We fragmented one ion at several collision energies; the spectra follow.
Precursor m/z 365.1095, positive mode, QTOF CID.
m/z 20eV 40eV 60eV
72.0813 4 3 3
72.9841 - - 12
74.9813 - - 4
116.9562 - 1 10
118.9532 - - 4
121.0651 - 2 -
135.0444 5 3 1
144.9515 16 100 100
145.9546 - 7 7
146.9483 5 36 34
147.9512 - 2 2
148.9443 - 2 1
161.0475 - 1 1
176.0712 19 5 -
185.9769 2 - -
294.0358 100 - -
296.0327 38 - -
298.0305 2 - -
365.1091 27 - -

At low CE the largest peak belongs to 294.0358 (C14H13ClNO2S+); by high CE, 144.9515 (C5H2ClOS+) is largest.
Determine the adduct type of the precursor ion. [M+H]+
Deduce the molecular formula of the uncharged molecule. C18H21ClN2O2S
Please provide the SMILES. COc1ccccc1C(CNC(=O)c1ccc(Cl)s1)N1CCCC1
